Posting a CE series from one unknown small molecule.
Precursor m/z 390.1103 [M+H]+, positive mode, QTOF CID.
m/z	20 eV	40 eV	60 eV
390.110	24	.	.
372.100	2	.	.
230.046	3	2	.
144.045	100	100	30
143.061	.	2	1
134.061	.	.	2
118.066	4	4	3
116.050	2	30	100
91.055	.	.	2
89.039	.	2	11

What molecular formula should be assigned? C16H18F3N3O3S. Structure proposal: O=C(NCC1CCN(S(=O)(=O)C(F)(F)F)CC1)c1cccc2cc[nH]c12. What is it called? N-[(1-trifluoromethanesulfonylpiperidin-4-yl)methyl]-1H-indole-7-carboxamide.
